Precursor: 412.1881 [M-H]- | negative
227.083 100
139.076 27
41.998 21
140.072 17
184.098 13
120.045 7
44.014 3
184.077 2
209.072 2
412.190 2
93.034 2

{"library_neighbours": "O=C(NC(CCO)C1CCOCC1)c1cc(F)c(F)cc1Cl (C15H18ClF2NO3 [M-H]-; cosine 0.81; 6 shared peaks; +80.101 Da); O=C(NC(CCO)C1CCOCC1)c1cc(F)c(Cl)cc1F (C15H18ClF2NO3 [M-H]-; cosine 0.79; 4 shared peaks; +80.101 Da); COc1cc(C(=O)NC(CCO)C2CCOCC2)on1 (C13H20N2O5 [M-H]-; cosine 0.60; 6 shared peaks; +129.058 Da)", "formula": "C22H27N3O5", "smiles": "NC(=O)c1ccccc1Oc1ccc(NC(=O)NC(CCO)C2CCOCC2)cc1", "instrument": "Orbitrap ID-X", "collision_energy": "30% (normalized)"}
